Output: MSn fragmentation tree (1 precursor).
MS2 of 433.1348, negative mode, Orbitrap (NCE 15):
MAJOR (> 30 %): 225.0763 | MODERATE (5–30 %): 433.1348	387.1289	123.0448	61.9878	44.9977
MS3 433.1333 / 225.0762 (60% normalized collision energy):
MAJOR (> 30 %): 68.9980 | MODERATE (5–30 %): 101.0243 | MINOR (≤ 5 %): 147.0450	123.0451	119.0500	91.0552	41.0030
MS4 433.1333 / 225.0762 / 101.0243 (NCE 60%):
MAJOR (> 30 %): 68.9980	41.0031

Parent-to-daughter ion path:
C18H25O12-, minus C7H12O7 gives C11H13O5-, minus C7H8O2 gives C4H5O3-
Adduct	[M+HCOO]-
Formula	C17H24O10
Np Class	Terpenoids / Monoterpenoids
Smiles	COC(=O)C1=COC(OC2OC(CO)C(O)C(O)C2O)C2C(CO)=CCC12
Name	Geniposide
Main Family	Rubiaceae
